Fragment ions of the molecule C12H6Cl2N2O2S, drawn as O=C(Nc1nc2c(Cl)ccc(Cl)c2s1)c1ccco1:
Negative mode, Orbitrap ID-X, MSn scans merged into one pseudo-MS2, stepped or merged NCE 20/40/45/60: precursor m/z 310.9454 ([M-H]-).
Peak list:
41.9981 = 3, 57.9753 = 13, 65.0032 = 3, 67.0184 = 11, 74.0036 = 4, 92.9980 = 5, 180.9632 = 5, 181.9710 = 3, 201.9288 = 13, 215.9320 = 9, 216.9398 = 94, 217.9239 = 11, 310.9453 = 100
